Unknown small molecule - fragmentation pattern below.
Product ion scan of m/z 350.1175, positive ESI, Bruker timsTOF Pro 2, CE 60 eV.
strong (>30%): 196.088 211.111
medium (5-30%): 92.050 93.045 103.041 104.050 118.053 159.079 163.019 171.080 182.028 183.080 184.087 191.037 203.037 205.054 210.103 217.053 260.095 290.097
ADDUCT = [M+H]+
FORMULA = C16H19N3O4S
SMILES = COC(=O)C1CCc2nnc(-c3cccc(S(C)(=O)=O)c3)n2CC1
